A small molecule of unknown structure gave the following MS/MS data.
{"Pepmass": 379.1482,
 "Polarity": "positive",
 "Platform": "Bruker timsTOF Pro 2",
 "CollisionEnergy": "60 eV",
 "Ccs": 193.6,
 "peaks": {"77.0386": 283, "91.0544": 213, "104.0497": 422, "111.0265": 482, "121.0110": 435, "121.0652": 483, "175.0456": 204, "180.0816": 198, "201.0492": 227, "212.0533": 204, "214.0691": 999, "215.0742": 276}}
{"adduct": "[M+H]+", "formula": "C22H22N2O2S", "smiles": "COc1cccc(CC(=O)NC2CCCc3nc(-c4ccccc4)sc32)c1", "name": "2-(3-methoxyphenyl)-N-(2-phenyl-4,5,6,7-tetrahydro-1,3-benzothiazol-7-yl)acetamide"}
